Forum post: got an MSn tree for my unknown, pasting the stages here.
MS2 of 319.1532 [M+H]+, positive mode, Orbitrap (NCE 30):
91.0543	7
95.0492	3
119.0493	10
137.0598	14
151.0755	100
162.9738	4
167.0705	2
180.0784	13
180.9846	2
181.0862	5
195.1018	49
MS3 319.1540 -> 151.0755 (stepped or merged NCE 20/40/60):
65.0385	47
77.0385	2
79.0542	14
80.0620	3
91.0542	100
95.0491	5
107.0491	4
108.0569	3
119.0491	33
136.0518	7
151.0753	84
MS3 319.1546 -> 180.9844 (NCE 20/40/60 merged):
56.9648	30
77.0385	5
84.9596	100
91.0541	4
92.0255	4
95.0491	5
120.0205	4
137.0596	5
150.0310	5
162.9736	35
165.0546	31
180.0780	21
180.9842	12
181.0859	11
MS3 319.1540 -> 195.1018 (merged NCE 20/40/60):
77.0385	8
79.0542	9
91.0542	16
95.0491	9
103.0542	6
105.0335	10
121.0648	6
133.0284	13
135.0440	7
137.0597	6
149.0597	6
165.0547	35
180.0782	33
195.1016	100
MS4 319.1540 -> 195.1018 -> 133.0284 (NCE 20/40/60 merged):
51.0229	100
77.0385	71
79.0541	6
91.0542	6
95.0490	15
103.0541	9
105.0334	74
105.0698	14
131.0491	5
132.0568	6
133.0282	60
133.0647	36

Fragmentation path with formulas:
C18H23O5+ -(C9H12O3)-> C9H11O2+
C18H23O5+ -(C7H8O2)-> C11H15O3+ -(C3H10O)-> C8H5O2+
Composition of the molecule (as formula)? C18H22O5
Natural-product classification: Shikimates and Phenylpropanoids / Stilbenoids
Name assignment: Erianin
Connectivity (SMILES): COc1ccc(CCc2cc(OC)c(OC)c(OC)c2)cc1O
